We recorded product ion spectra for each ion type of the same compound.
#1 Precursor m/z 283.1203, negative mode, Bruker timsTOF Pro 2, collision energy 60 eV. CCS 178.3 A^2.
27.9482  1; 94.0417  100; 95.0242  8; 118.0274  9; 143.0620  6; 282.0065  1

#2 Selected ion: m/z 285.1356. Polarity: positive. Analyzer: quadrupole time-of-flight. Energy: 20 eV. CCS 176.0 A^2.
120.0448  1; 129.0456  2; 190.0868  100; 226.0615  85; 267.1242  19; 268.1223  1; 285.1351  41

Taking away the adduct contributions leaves 284.1276 from 283.1203 as [M-H]-; 284.1283 from 285.1356 as [M+H]+.
FORMULA	C15H16N4O2
FRAGMENTS	from the [M-H]- precursor, 143.0620 C9H7N2-, 94.0417 C4H4N3-
SMILES	CCCNC(=O)c1cccc(C(=O)Nc2cnccn2)c1
